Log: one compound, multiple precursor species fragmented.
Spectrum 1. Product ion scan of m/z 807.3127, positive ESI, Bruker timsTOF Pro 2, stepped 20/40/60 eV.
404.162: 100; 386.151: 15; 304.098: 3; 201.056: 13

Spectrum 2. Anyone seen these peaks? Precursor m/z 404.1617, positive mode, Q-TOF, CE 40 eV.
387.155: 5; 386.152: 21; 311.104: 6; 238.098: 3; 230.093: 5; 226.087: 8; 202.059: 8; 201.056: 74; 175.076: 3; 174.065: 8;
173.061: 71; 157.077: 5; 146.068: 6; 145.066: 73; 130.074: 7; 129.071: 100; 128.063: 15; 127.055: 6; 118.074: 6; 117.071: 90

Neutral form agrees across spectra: 403.1527 from 807.3127 as [2M+H]+; 403.1544 from 404.1617 as [M+H]+.
1. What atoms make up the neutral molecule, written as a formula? C23H21N3O4
2. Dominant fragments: from the [M+H]+ precursor, 201.056 C12H9O3+, 173.061 C11H9O2+, 145.066 C10H9O+, 129.071 C10H9+, 117.071 C9H9+
3. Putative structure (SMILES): c1cc(C)c(C)c2oc(C(=O)Nc3c(C)n(C)n(-c4ccccc4)c3=O)cc(=O)c12
